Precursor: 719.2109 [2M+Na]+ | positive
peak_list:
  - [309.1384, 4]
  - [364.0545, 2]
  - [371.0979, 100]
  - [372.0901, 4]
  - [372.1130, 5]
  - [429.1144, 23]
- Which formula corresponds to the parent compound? C15H16F4N2O3
- Which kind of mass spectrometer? Bruker timsTOF Pro 2
- CE: 20 eV
- Collision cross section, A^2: 247.3
